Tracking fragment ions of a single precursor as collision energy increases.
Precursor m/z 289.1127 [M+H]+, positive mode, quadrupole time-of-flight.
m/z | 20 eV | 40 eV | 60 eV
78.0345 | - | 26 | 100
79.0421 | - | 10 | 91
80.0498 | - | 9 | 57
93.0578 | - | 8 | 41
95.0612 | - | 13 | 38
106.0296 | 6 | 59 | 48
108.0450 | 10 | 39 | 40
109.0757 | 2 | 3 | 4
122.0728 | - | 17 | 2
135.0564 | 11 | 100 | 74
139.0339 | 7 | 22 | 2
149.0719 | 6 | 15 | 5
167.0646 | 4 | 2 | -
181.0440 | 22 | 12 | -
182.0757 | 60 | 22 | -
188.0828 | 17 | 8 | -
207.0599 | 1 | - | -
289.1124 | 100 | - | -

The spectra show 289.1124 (C14H17N4OS+) as the strongest signal at low energy, with 78.0345 (C5H4N+) taking its place at high energy.
{"fragments": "182.0757 C8H12N3S+, 181.0440 C8H9N2OS+, 149.0719 C8H9N2O+, 139.0339 C6H7N2S+, 135.0564 C7H7N2O+, 122.0728 C6H8N3+, 108.0450 C6H6NO+, 106.0296 C6H4NO+", "formula": "C14H16N4OS", "name": "3-(1-methyl-1H-pyrazol-4-yl)-4-(pyridine-3-carbonyl)thiomorpholine", "smiles": "C1CSCC(c2cnn(C)c2)N1C(=O)c1cccnc1"}
